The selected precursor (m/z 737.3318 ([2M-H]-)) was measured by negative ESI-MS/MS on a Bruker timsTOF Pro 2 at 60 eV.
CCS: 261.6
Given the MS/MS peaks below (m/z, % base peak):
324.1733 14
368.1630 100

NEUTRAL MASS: 369.1689
FORMULA: C20H23N3O4
FRAGMENTS: 368.1630 C20H22N3O4-, 324.1733 C19H22N3O2-
SMILES: COc1ccc(-n2ccc(CNC(=O)C34CCC(C(=O)O)(CC3)C4)n2)cc1
